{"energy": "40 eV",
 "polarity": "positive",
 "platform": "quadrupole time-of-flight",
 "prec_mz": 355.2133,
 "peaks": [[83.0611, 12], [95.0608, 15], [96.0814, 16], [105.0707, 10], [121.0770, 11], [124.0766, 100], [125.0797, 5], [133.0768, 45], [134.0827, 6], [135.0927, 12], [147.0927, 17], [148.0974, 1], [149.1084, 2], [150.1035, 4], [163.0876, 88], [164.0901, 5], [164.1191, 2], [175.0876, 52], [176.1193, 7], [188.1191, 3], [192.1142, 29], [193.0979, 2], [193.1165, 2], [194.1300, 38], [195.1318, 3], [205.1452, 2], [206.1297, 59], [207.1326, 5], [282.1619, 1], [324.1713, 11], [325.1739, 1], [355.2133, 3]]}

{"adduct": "[M+H]+", "formula": "C20H26N4O2", "smiles": "Cc1ccccc1CC(=O)NCC1CCC(=O)N(C)C1c1nccn1C", "name": "N-{[(2S,3R)-1-methyl-2-(1-methyl-1H-imidazol-2-yl)-6-oxopiperidin-3-yl]methyl}-2-(2-methylphenyl)acetamide"}
